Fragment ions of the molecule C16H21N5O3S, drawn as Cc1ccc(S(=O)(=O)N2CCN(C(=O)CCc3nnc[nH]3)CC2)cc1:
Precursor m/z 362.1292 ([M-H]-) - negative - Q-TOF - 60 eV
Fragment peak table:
[91.055, 0.05] = C7H7-, [94.041, 0.95] = C4H4N3-, [106.067, 0.32] = C7H8N-, [122.036, 0.93] = C5H4N3O-, [154.014, 0.08], [155.018, 1.00] = C7H7O2S-, [170.028, 0.73] = C7H8NO2S-
Collision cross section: 189.5
